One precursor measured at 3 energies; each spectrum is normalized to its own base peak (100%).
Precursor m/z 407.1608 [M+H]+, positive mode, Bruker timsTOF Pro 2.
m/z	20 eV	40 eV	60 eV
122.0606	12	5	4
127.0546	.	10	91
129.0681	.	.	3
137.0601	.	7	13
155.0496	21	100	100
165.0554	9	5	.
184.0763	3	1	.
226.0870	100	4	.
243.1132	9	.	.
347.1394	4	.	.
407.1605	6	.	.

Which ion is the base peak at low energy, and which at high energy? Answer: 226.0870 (C14H12NO2+) and 155.0496 (C11H7O+), respectively.
FRAGMENTS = 226.0870 C14H12NO2+, 155.0496 C11H7O+, 137.0601 C8H9O2+, 127.0546 C10H7+, 122.0606 C7H8NO+
FORMULA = C23H22N2O5
SMILES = O(C)C(=O)C(NC(=O)CCNC(=O)c1ccc2ccccc2c1)c1ccc(O)cc1
